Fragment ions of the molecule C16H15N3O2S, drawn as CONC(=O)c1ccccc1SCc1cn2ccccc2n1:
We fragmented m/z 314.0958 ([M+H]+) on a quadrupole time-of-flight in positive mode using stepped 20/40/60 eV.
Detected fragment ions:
DOMINANT | 131.061
INTERMEDIATE | 78.034,105.045,267.060,314.096
MINOR | 282.070
Collision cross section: 167.7
